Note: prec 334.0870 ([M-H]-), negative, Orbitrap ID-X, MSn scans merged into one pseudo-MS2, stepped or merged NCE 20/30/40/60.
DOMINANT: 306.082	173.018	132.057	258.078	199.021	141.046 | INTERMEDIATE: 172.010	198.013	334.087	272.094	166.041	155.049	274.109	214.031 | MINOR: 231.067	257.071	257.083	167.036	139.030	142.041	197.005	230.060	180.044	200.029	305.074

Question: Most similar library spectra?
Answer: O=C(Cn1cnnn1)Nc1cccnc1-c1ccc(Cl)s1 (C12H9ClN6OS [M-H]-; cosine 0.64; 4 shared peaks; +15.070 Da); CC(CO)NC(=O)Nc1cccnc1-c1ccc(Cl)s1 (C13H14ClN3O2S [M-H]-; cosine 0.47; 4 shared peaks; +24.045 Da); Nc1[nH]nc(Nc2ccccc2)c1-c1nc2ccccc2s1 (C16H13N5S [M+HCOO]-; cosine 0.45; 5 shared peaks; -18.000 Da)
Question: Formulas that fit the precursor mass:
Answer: C13H19F2N3OS2 (+1.5 ppm), C10H20F3N3O2S2 (-1.9 ppm), C16H13N7S (-3.1 ppm), C13H22NO5PS (-4.0 ppm); 43 CHNOPSFCl formulas within 5 ppm
Question: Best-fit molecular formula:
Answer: C16H13N7S
Question: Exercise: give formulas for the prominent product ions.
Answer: 173.018 C9H5N2S-, 172.010 C9H4N2S-
Question: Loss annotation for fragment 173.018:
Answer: C7H7N5
Question: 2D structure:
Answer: Cc1cccnc1Nc1nc(-c2cccc(-n3cnnn3)c2)cs1
